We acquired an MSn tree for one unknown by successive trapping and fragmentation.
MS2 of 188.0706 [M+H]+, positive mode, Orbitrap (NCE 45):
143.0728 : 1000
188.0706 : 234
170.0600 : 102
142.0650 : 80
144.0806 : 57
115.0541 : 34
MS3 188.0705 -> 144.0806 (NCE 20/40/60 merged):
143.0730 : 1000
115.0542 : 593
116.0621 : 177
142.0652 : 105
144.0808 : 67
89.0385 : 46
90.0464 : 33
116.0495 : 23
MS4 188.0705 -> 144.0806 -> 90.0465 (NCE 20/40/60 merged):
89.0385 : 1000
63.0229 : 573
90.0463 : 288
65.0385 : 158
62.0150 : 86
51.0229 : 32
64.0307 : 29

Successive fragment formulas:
C11H10NO2+ -(CO2)-> C10H10N+
What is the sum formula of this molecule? C11H9NO2. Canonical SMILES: O=C(O)Cc1cncc2ccccc12. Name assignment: 2-(isoquinolin-4-yl)acetic acid.
